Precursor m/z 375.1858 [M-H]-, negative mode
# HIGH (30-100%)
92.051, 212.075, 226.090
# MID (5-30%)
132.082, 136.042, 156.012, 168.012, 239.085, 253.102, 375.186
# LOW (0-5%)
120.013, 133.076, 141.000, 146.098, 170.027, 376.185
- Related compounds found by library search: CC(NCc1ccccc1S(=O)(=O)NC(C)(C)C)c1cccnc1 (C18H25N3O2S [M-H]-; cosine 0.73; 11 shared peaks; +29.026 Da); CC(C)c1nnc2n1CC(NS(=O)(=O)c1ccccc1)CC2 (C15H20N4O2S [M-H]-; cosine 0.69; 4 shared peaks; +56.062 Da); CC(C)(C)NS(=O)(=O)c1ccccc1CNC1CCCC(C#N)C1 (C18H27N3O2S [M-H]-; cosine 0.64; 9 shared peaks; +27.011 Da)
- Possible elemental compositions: C19H28N4O2S (-0.6 ppm), C16H32ClF3N2S (+1.0 ppm), C15H29F4N2O2P (+7.4 ppm), C22H30FO2P (-9.8 ppm); 64 CHNOPSFCl formulas within 10 ppm
- Formula: C19H28N4O2S
- Can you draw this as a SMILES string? CN(C)c1ccncc1CNCc1ccccc1S(=O)(=O)NC(C)(C)C
- Instrument: Bruker timsTOF Pro 2
- Which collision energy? 40 eV
- CCS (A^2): 188.6
